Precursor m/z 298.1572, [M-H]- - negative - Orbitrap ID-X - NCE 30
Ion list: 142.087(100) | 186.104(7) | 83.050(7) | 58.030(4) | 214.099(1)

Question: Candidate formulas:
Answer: C11H27Cl2N5 (+0.4 ppm), C10H21N9S (+1.4 ppm), C15H26NO3P (-1.9 ppm), C8H23FN7O2P (+3.3 ppm), C17H21N3O2 (+3.7 ppm); 11 CHNOPSFCl formulas within 5 ppm
Question: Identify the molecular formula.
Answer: C17H21N3O2
Question: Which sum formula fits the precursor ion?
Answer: C17H20N3O2-
Question: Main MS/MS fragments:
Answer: 186.104 C11H12N3-, 142.087 C7H12NO2-, 83.050 C5H7O-, 58.030 C2H4NO-
Question: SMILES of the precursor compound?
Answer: CN(Cc1cc(-c2ccccc2)n[nH]1)C(=O)C1(O)CCCC1
